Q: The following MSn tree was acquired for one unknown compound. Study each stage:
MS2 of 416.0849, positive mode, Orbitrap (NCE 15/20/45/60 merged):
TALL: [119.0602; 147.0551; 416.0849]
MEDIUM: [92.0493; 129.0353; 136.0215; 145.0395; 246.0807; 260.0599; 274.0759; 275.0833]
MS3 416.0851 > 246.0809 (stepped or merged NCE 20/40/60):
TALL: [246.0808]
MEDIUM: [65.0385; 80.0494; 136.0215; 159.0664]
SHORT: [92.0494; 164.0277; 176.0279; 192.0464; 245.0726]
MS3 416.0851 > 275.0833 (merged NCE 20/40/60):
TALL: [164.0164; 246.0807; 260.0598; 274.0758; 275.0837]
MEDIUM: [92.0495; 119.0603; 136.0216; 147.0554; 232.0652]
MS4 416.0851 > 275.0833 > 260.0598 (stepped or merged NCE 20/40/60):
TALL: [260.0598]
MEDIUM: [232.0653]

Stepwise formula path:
C18H18N5O3S2+ -(C7H6O3S)-> C11H12N5S+
C18H18N5O3S2+ -(C6H5O2S)-> C12H13N5OS+ -(CH3)-> C11H10N5OS+
Q: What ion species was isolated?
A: [M+H]+
Q: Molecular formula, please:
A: C18H17N5O3S2
Q: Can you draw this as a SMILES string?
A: CCc1nnc2sc(-c3ccc(OC)c(NS(=O)(=O)c4ccccc4)c3)nn12
